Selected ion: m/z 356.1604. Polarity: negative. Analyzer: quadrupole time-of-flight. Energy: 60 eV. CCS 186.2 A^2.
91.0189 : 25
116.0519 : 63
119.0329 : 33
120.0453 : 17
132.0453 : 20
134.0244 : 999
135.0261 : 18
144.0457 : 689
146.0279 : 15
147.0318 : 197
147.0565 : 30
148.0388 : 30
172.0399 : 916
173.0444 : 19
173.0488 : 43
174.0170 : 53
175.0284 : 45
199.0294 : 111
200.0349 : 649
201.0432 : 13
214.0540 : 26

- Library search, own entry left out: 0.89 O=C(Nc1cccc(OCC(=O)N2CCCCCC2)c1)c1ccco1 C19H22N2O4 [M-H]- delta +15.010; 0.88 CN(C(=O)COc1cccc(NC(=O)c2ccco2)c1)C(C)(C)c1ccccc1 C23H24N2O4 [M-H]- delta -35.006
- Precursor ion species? [M-H]-
- Proposed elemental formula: C19H23N3O4
- RDBE: 10
- What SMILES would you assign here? CN(C(=O)COc1cccc(NC(=O)c2ccco2)c1)C1CCNCC1
- Chemical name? N-(3-{[methyl(piperidin-4-yl)carbamoyl]methoxy}phenyl)furan-2-carboxamide
